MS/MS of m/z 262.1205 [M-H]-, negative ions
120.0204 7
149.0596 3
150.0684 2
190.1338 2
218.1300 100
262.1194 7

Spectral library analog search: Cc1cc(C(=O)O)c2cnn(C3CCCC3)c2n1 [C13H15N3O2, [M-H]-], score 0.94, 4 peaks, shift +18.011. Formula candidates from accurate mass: C13H17N3O3 (+3.0 ppm), C11H22NO4P (-3.3 ppm), C7H18N7O2P (+6.9 ppm), C10H21N3O3S (-9.8 ppm); 12 CHNOPSFCl formulas within 10 ppm. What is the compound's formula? C13H17N3O3. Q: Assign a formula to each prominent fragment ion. 218.1300 C12H16N3O-, 120.0204 C5H2N3O-. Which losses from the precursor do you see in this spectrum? CO2 (carbon dioxide) to 218.1300. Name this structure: 5-[cyclopentyl(ethyl)carbamoyl]pyrazine-2-carboxylic acid. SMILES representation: CCN(C(=O)c1cnc(C(=O)O)cn1)C1CCCC1. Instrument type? Bruker timsTOF Pro 2. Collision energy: 20/40/60 eV combined.
